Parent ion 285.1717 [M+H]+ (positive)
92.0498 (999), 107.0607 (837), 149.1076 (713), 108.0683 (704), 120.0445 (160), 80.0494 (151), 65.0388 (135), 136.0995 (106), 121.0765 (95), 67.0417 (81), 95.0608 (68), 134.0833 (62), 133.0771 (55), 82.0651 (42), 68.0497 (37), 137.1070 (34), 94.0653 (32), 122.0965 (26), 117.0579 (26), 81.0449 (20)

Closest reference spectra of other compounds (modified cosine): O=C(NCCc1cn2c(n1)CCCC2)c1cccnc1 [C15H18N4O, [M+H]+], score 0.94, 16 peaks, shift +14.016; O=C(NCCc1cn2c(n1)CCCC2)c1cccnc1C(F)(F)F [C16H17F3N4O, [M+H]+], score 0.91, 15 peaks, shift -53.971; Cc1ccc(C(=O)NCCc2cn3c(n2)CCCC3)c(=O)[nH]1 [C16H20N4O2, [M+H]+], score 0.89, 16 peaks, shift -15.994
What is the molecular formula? C16H20N4O
Which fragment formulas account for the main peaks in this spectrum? 149.1076 C9H13N2+; 120.0445 C7H6NO+; 108.0683 C6H8N2+; 107.0607 C6H7N2+; 92.0498 C6H6N+
Any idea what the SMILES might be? Cc1ccc(C(=O)NCCc2cn3c(n2)CCCC3)cn1
Instrument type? Bruker timsTOF Pro 2
CE: 60 eV
Collision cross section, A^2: 172.2
